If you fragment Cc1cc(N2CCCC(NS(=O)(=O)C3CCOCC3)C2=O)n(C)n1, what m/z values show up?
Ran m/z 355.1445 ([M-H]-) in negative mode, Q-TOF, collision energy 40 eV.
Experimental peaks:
63.963 (rel. int. 20); 79.982 (rel. int. 21); 84.045 (rel. int. 2); 95.049 (rel. int. 4); 110.073 (rel. int. 26); 149.028 (rel. int. 100); 164.039 (rel. int. 76); 177.115 (rel. int. 11); 179.130 (rel. int. 58); 207.126 (rel. int. 3); 327.151 (rel. int. 35); 355.147 (rel. int. 7)
